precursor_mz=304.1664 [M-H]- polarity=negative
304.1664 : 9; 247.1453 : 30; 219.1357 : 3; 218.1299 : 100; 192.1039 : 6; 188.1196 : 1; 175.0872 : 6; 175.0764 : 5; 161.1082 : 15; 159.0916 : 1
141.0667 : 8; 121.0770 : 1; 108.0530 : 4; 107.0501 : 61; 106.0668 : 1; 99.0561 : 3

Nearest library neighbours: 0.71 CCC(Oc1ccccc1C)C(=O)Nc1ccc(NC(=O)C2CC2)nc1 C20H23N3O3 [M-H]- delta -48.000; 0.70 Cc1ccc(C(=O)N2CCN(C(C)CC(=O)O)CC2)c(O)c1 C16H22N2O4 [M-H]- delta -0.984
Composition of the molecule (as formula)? C16H23N3O3
Precursor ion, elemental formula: C16H22N3O3-
Exercise: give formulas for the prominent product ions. 247.1453 C14H19N2O2-; 218.1299 C12H16N3O-; 192.1039 C11H14NO2-; 141.0667 C6H9N2O2-; 107.0501 C7H7O-
What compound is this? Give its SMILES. CCC(Oc1ccccc1C)C(=O)N1CC(NC(=O)NC)C1
Instrument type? Bruker timsTOF Pro 2
Which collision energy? 20 eV
Collision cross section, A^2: 174.3
